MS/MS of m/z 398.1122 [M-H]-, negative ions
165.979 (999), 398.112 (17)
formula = C19H21N5OS2
precursor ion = C19H20N5OS2-
fragments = 165.979 C7H4NS2-
smiles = CN1CCN(c2ccc(CNC(=O)c3cnc(-c4ccsc4)s3)cn2)CC1
name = N-{[6-(4-methylpiperazin-1-yl)pyridin-3-yl]methyl}-2-(thiophen-3-yl)-1,3-thiazole-5-carboxamide
instrument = Bruker timsTOF Pro 2
collision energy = 20 eV
ccs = 210.8
